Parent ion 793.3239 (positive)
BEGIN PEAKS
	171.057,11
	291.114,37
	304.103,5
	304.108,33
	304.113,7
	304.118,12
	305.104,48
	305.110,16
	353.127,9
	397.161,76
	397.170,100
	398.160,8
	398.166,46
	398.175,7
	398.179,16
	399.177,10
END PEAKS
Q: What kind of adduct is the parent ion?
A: [2M+H]+
Q: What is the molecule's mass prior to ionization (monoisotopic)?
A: 396.1586
Q: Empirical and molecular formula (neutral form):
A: C24H20N4O2
Q: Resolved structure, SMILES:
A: Cc1ccc(C2c3c(-c4ccccc4O)n[nH]c3C(=O)N2Cc2cccnc2)cc1
Q: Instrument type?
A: Bruker timsTOF Pro 2
Q: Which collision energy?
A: 60 eV
Q: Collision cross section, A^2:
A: 273.0
